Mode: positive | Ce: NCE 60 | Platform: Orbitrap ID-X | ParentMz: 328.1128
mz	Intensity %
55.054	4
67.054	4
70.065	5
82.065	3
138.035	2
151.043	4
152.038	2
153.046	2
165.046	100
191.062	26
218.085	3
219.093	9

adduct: [M+H]+
fragments: 219.093 C12H12FN2O+; 191.062 C10H8FN2O+; 165.046 C8H6FN2O+; 70.065 C4H8N+; 67.054 C5H7+
formula: C14H18FN3O3S
smiles: CN(C1CCN(c2nc3ccc(F)cc3o2)CC1)S(C)(=O)=O
